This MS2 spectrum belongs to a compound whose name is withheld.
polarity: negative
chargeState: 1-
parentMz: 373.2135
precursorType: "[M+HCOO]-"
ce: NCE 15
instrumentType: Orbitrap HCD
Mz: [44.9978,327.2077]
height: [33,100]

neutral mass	328.2151
fragments	327.2077 C20H27N2O2-
formula	C20H28N2O2
groups	amide, benzene ring
smiles	O=C(Nc1ccc(C(=O)N2CCCCCC2)cc1)C1CCCCC1
